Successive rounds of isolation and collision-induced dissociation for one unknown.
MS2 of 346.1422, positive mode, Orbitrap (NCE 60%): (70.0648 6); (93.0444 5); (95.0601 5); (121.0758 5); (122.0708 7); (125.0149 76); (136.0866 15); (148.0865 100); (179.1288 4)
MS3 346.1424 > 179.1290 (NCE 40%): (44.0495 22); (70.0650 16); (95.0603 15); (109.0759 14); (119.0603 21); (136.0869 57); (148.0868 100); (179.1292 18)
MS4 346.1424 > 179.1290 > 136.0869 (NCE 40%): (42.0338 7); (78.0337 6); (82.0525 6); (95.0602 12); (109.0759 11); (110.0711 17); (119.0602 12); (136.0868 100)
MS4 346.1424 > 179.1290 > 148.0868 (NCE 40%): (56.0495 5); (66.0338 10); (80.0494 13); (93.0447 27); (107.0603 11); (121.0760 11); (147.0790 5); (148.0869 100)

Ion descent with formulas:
C17H21ClN5O+ -(C8H6ClNO)-> C9H15N4+ -(C2H5N)-> C7H10N3+
C17H21ClN5O+ -(C8H6ClNO)-> C9H15N4+ -(CH5N)-> C8H10N3+
adduct	[M+H]+
formula	C17H20ClN5O
smiles	Cc1ccc(N2CC(N(C)C(=O)NCc3ccc(Cl)cc3)C2)nn1
